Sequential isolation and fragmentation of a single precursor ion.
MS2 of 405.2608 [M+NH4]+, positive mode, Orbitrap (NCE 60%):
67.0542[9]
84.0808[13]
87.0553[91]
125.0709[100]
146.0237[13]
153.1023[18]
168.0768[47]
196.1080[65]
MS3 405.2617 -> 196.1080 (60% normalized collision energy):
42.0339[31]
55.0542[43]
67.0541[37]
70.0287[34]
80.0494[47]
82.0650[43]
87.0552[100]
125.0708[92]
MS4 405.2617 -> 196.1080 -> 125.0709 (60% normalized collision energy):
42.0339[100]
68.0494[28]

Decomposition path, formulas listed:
C20H33N6O3+ -(C11H19N3O)-> C9H14N3O2+ -(C3H5NO)-> C6H9N2O+
formula	C20H29N5O3
smiles	CC(C)(C)NC(=O)c1cccc(NC(=O)N2CCC(N3CCNC3=O)CC2)c1
